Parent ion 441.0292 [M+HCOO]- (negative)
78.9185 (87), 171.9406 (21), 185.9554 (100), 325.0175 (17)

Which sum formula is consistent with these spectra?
C14H16BrF3N2O3
Which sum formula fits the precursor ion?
C15H17BrF3N2O5-
Peak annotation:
185.9554 C6H5BrNO-; 171.9406 C5H3BrNO-; 78.9185 Br-
Unsaturation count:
6
Structure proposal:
O=C(Cn1cc(Br)ccc1=O)N1CCCC(O)(C(F)(F)F)CC1
Instrument:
Bruker timsTOF Pro 2
Which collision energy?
40 eV
Collision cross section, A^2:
183.7
